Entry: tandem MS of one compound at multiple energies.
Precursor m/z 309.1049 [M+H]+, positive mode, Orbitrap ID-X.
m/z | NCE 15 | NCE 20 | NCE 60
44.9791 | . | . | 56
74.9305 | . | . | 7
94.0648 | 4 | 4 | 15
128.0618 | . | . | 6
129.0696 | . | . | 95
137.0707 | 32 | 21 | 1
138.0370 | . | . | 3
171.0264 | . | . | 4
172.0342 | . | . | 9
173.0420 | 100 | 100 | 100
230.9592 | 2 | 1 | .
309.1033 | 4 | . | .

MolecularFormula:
C18H16N2OS
Identify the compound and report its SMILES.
c1sccc1-c1ccccc1CNC(=O)Nc1ccccc1
